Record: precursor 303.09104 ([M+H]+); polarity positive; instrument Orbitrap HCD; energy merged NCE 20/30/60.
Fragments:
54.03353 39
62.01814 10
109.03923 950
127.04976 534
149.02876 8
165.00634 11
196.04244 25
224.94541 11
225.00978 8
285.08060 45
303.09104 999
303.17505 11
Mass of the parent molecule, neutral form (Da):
302.0837
Any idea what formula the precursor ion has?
C14H15N4O2S+
Label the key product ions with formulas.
285.08060 C14H13N4OS+; 109.03923 C5H5N2O+
State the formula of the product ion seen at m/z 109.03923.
C5H5N2O+
Mass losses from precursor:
H2O (water) to 285.08060
Top-ranked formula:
C14H14N4O2S
What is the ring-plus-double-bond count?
10
List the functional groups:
amide; methoxy; benzene ring; pyrazole; thiazole
Give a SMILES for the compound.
COc1ccc(C)c2sc(NC(=O)c3ccn(C)n3)nc12
